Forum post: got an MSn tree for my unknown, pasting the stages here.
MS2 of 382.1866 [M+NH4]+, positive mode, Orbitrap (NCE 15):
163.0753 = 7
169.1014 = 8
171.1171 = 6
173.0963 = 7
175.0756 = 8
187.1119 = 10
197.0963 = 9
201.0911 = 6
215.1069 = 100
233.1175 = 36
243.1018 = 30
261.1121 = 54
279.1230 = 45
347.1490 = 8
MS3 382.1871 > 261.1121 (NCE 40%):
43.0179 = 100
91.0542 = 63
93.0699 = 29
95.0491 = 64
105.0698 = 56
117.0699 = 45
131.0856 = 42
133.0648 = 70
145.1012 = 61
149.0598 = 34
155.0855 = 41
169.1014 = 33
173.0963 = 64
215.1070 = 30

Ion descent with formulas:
C19H28NO7+ -(C4H11NO3)-> C15H17O4+
formula	C19H24O7
smiles	C1(O)CC(=O)C(C)(O)CC(OC(=O)C(=C)C)C2C(=C)C(=O)OC2C=C1C
